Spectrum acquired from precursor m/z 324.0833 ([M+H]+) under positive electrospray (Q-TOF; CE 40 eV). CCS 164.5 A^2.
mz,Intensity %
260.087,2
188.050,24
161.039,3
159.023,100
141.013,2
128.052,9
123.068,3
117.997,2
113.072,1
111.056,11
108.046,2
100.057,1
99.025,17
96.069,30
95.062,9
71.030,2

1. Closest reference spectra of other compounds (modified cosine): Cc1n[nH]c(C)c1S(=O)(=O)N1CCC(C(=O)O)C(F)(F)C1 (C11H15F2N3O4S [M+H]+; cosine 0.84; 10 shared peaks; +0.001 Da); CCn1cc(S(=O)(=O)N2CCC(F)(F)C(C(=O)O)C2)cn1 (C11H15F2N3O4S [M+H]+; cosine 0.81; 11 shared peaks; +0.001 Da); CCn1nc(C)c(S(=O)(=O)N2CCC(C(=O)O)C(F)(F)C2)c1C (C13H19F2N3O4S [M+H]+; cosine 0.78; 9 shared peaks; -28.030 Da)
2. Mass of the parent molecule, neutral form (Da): 323.0751
3. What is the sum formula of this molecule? C11H15F2N3O4S
4. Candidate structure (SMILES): Cc1nn(C)cc1S(=O)(=O)N1CCC(F)(F)C(C(=O)O)C1
